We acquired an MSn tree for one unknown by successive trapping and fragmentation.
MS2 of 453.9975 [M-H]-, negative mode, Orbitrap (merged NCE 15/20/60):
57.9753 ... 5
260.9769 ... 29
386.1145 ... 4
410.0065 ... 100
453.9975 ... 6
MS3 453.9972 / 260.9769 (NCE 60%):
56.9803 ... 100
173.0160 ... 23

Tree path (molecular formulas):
C22H13ClNO4S2-, minus C9H7NO2S gives C13H6ClO2S-
1. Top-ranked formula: C22H14ClNO4S2
2. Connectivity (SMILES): O=C1C(=Cc2ccc(-c3ccc(Cl)c(C(=O)O)c3)o2)SC(=S)N1Cc1ccccc1
3. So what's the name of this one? 4E2RCat
